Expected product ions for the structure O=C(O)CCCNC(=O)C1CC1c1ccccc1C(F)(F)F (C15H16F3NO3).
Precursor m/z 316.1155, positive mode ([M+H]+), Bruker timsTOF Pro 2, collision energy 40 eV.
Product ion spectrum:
    193.0467/1000
    144.0576/424
    165.0518/314
    195.0423/306 "C11H6F3+"
    213.0527/135 "C11H8F3O+"
    173.0407/121
    185.0584/101 "C10H8F3+"
    145.0452/95 "C10H6F+"
    143.0495/85 "C10H7O+"
    127.0545/72 "C10H7+"
    223.0488/64
    86.0600/55 "C4H8NO+"
